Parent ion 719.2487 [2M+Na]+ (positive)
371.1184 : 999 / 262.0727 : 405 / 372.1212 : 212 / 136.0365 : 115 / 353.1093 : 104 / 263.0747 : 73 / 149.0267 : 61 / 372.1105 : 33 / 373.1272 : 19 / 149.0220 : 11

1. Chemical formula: C18H18F2N2O3
2. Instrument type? Bruker timsTOF Pro 2
3. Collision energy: 60 eV
4. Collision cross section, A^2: 245.7
